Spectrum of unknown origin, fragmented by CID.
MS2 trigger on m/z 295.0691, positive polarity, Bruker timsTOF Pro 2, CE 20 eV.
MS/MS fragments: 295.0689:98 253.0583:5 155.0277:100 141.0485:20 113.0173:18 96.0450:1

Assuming [M+H]+, subtracting the adduct gives 295.0691 - 1.0073 = 294.0618 Da for the neutral.
60 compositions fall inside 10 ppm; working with C12H14N4OS2 (+3.1 ppm; RDBE 8).
Given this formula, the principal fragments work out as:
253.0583 C10H13N4S2+, loss of ketene (C2H2O)
155.0277 C6H7N2OS+, loss of C6H8N2S
141.0485 C6H9N2S+, loss of C6H6N2OS
113.0173 C4H5N2S+, loss of C8H10N2OS
Structure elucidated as n1c(CSc2nccn2C2CC2)csc1NC(C)=O; its formula is C12H14N4OS2.
